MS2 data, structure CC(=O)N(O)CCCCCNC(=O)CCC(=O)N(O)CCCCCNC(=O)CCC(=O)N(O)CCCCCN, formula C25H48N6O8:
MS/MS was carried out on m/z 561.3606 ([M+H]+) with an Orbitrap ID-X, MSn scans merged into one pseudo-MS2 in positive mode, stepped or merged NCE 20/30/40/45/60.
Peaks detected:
69.0699 (10%)
84.0808 (40%)
85.0886 (6%)
88.0394 (7%)
100.0394 (22%)
102.0914 (66%)
112.0394 (6%)
144.1021 (20%)
154.0864 (5%)
165.1025 (6%)
183.1131 (5%)
201.1237 (64%)
243.1343 (100%)
319.2345 (43%)
401.2399 (7%)
561.3606 (56%)
